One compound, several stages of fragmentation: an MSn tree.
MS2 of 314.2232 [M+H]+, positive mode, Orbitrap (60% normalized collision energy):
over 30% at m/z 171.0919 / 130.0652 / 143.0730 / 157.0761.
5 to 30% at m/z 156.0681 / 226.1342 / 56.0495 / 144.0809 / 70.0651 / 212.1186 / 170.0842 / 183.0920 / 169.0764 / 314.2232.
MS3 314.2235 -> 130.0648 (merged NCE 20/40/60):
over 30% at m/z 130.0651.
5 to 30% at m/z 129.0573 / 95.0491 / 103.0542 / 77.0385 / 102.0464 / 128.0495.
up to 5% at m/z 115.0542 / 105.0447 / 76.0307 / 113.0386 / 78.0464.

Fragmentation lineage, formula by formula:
C19H28N3O+ -(C10H20N2O)-> C9H8N+
formula	C19H27N3O
smiles	CC(C)(C)C(O)CN1CCN(c2ccnc3ccccc23)CC1
